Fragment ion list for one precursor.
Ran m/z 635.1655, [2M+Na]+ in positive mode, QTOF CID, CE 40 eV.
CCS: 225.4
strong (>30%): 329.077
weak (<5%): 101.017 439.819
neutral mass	306.0884
precursor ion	C28H30Cl2N8NaO4+
fragments	329.077 C14H15ClN4NaO2+
formula	C14H15ClN4O2
rdbe	9
groups	amide; benzene ring; aryl chloride
smiles	O=C(NCc1nnc(C2CCOC2)[nH]1)c1cccc(Cl)c1
name	3-chloro-N-{[5-(oxolan-3-yl)-4H-1,2,4-triazol-3-yl]methyl}benzamide
